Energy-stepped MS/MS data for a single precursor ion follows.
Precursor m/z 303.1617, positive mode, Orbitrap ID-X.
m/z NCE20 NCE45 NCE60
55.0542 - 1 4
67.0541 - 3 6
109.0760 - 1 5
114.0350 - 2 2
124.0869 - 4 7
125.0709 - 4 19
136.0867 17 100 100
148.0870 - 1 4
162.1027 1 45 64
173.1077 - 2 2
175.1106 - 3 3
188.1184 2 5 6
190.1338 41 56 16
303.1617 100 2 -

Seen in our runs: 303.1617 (C16H20FN4O+) tops the low-energy scan, 136.0867 (C7H10N3+) tops the high-energy scan.
How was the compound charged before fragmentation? [M+H]+. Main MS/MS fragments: 190.1338 C11H16N3+; 162.1027 C9H12N3+; 136.0867 C7H10N3+. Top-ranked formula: C16H19FN4O. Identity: 2-(3-{[(5-fluoropyridin-2-yl)oxy]methyl}pyrrolidin-1-yl)-4,6-dimethylpyrimidine. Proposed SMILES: Cc1cc(C)nc(N2CCC(COc3ccc(F)cn3)C2)n1.
